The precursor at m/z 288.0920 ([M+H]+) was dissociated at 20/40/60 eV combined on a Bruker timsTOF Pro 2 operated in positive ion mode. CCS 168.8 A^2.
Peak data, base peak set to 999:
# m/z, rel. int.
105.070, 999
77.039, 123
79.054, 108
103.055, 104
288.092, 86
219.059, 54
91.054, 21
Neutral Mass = 287.0841
Formula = C13H13N5OS
Groups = thioether; benzene ring
Smiles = c1cccc(CCSc2nnc(Cn3cncn3)o2)c1
